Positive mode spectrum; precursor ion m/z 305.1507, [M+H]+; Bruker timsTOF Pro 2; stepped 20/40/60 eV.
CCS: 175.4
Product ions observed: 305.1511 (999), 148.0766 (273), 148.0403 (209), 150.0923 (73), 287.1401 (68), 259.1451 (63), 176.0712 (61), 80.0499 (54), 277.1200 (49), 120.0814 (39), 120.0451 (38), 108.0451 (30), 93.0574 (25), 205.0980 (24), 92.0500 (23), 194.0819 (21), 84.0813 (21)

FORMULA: C16H20N2O4
SMILES: O=C(NCC1(C(=O)O)CCC1)C1CCOC1c1ccncc1
NAME: rac-1-({[(2R,3R)-2-(pyridin-4-yl)oxolan-3-yl]formamido}methyl)cyclobutane-1-carboxylic acid
